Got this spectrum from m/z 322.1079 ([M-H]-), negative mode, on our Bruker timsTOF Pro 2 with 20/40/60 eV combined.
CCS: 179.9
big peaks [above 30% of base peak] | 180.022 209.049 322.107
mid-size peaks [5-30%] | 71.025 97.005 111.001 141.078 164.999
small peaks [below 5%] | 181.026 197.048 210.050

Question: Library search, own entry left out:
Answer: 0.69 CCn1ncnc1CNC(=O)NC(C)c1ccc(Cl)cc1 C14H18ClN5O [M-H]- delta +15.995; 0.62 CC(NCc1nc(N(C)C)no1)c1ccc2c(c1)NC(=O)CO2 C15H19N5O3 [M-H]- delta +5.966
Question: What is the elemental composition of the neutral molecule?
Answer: C14H18ClN5O2
Question: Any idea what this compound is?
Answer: 1-[(1R)-1-(4-chlorophenyl)ethyl]-3-{[3-(dimethylamino)-1,2,4-oxadiazol-5-yl]methyl}urea
Question: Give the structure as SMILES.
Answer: C(C)(NC(=O)NCc1nc(N(C)C)no1)c1ccc(Cl)cc1
